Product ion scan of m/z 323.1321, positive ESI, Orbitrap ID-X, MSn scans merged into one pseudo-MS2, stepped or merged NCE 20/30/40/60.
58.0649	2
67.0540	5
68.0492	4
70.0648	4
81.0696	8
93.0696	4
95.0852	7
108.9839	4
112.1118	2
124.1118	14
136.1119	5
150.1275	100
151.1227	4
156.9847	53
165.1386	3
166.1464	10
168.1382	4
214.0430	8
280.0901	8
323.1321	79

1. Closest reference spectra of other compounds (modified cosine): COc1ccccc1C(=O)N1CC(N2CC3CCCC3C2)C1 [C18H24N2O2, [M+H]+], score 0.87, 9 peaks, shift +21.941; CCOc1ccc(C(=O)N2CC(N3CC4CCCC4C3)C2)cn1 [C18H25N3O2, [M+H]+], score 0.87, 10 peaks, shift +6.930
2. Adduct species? [M+H]+
3. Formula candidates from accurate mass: C17H20ClFN2O (0.0 ppm), C10H19F5N4S (-0.7 ppm), C17H22O4S (+2.9 ppm); 24 CHNOPSFCl formulas within 5 ppm
4. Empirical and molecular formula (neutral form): C17H20ClFN2O
5. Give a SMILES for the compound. O=C(c1ccc(F)cc1Cl)N1CC(N2CC3CCCC3C2)C1
